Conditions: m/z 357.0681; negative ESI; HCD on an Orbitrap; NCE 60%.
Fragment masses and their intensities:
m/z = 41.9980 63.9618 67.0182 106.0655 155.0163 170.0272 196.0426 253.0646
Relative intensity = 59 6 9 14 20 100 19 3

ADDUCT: [M+Cl]-
NEUTRAL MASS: 322.0987
PRECURSOR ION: C15H18ClN2O4S-
DIAGNOSTIC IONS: 41.9980 = cyanate
FORMULA: C15H18N2O4S
GROUPS: amide; sulfonamide; benzene ring; furan
SMILES: c1(C(=O)NCCCNS(=O)(=O)c2ccc(C)cc2)ccco1
